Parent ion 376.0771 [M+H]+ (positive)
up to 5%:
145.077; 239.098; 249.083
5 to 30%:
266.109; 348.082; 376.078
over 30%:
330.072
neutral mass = 375.0689
candidate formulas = C16H12F2N5O2P (+0.4 ppm), C20H13F4NS (-1.8 ppm), C17H14FN3O4S (+2.4 ppm), C20H11ClFN5 (+3.0 ppm), C11H19F2N3O5S2 (-9.6 ppm); 144 CHNOPSFCl formulas within 10 ppm
formula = C17H14FN3O4S
fragments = 348.082 C16H15FN3O3S+, 330.072 C16H13FN3O2S+, 145.077 C9H9N2+
rdbe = 12
smiles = O=C(O)Cc1cccc(NS(=O)(=O)c2cnn(-c3ccccc3F)c2)c1
instrument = Bruker timsTOF Pro 2
collision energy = 20 eV
ccs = 179.3
